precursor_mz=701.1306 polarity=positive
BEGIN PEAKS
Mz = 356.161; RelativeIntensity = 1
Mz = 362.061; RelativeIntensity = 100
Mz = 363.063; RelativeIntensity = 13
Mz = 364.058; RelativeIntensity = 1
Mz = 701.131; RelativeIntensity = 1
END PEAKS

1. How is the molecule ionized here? [2M+Na]+
2. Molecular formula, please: C14H17N3O3S2
3. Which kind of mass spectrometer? Bruker timsTOF Pro 2
4. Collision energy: stepped 20/40/60 eV
5. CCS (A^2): 255.1
